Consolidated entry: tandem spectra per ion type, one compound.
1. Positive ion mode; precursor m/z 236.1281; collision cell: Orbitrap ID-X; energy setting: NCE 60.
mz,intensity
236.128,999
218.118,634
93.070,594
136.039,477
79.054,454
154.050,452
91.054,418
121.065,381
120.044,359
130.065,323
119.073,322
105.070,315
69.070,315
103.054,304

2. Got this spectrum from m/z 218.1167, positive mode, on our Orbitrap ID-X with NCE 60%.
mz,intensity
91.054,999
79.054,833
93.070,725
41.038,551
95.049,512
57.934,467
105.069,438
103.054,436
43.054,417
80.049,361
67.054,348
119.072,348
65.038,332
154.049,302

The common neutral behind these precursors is 235.1208 from 236.1281 as [M+H]+, 235.1200 from 218.1167 as [M+H-H2O]+.
formula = C13H17NO3
fragments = from the [M+H]+ precursor, 218.118 C13H16NO2+, 154.050 C7H8NO3+, 136.039 C7H6NO2+, 130.065 C9H8N+, 120.044 C7H6NO+
smiles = CC(C)C1CCc2[nH]c(=O)c(C(=O)O)cc2C1
